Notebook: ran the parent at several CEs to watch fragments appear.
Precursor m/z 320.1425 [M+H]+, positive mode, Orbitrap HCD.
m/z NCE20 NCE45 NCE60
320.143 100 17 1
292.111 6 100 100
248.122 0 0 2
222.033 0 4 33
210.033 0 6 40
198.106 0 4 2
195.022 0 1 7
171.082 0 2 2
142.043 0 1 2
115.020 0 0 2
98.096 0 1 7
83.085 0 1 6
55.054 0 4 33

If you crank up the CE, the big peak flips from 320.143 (C16H22N3O2S+) to 292.111 (C14H18N3O2S+).
- Molecular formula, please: C16H21N3O2S
- Propose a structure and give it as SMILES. CCOC(=O)c1sc2ncnc(N3CCCC(C)C3)c2c1C
